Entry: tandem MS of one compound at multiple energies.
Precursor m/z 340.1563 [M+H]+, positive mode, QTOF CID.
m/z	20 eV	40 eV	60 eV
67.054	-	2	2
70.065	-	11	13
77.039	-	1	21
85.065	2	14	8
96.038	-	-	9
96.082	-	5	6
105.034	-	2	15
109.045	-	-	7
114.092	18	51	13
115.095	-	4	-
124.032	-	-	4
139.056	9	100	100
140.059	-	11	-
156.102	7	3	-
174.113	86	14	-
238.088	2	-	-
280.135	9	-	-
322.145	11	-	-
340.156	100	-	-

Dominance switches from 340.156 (C17H23FNO5+) to 139.056 (C8H8FO+) across the collision energy range.
- Which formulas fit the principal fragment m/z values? 322.145 C17H21FNO4+; 174.113 C8H16NO3+; 139.056 C8H8FO+; 114.092 C6H12NO+; 105.034 C7H5O+; 85.065 C5H9O+; 77.039 C6H5+; 70.065 C4H8N+
- MolecularFormula: C17H22FNO5
- SMILES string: COc1ccc(CC(=O)N(CCC(=O)O)CC2CCCO2)cc1F
